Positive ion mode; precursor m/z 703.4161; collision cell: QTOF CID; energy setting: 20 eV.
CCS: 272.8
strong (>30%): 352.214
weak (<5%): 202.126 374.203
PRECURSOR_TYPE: [2M+H]+
Candidate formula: C20H25N5O
Precursor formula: C40H51N10O2+
Translate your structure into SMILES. CC(C)n1cc(C#N)c(NC(=O)C2CCCN(Cc3ccccc3)C2)n1
